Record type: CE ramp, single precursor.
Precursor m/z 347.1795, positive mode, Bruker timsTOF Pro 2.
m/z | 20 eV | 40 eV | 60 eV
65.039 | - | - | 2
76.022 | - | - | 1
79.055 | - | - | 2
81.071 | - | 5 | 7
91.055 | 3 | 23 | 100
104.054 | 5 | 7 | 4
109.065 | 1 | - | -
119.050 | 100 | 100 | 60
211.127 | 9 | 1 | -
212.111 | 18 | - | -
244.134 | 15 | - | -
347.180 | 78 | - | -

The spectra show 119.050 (C8H7O+) as the strongest signal at low energy, with 91.055 (C7H7+) taking its place at high energy.
Precursor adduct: [M+H]+
MS2 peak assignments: 244.134 C15H18NO2+, 212.111 C11H18NOS+, 119.050 C8H7O+, 91.055 C7H7+
Elemental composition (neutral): C19H26N2O2S
Predicted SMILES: Cc1ccc(C(=O)NC2CCC(C(=O)N3CCSCC3)CC2)cc1
